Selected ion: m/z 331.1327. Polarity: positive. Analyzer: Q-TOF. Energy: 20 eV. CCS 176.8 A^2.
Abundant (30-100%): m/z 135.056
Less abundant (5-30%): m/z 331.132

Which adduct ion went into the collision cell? [M+H]+
Deduce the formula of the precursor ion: C17H20ClN4O+
What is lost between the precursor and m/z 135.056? C10H13ClN2
Predicted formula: C17H19ClN4O
Hydrogen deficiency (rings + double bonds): 10
So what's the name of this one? 7-chloro-5-(1-cyclopropyl-1H-pyrazole-4-carbonyl)-1-methyl-2,3,4,5-tetrahydro-1H-1,5-benzodiazepine
Output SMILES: CN1CCCN(C(=O)c2cnn(C3CC3)c2)c2cc(Cl)ccc21
